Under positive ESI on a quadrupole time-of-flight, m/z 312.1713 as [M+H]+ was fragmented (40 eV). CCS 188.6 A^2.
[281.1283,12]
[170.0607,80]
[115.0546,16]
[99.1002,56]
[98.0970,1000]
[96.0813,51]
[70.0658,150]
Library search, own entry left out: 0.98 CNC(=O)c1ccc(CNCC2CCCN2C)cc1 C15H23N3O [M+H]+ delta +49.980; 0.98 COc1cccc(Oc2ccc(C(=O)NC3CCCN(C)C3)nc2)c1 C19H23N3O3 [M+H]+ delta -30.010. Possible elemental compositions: C18H21N3O2 (+2.1 ppm), C17H26ClNO2 (-3.8 ppm), C10H26ClN7S (-6.0 ppm), C12H26ClN3O4 (+9.1 ppm); 26 CHNOPSFCl formulas within 10 ppm. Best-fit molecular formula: C18H21N3O2. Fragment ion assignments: 170.0607 C11H8NO+, 98.0970 C6H12N+, 96.0813 C6H10N+, 70.0658 C4H8N+. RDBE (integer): 10. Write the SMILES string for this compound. c1ccccc1Oc1ccc(C(=O)NC2CCCN(C)C2)nc1.
